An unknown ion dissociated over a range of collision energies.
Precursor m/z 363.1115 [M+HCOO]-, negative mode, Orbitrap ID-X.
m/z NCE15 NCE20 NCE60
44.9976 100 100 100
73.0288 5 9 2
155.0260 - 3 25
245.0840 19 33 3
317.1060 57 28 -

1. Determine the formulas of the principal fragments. 317.1060 C17H18ClN2O2-; 245.0840 C14H14ClN2-
2. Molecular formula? C17H19ClN2O2
3. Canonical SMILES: Cc1cc(OC(C)C(=O)NCc2cccnc2)cc(C)c1Cl
